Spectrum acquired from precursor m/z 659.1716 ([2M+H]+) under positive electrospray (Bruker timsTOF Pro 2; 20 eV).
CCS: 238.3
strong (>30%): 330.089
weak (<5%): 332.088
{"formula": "C14H14F3N3OS", "fragments": "330.089 C14H15F3N3OS+"}
